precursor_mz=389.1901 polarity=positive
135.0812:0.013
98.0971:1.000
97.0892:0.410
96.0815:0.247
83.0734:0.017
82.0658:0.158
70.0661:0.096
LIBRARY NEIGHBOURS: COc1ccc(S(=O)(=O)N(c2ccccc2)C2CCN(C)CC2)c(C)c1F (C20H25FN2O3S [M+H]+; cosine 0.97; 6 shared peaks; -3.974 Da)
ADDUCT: [M+H]+
NEUTRAL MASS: 388.1821
FORMULA: C21H28N2O3S
SMILES: COc1c(C)cc(C)cc1S(=O)(=O)N(c1ccccc1)C1CCN(C)CC1
INSTRUMENT: Bruker timsTOF Pro 2
COLLISION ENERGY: 40 eV
CCS: 187.8
